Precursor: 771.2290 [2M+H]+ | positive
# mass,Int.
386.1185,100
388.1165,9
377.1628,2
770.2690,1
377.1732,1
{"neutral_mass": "385.1096", "formula": "C19H19N3O4S", "rdbe": "12", "instrument": "Bruker timsTOF Pro 2", "collision_energy": "20 eV", "ccs": "260.8"}
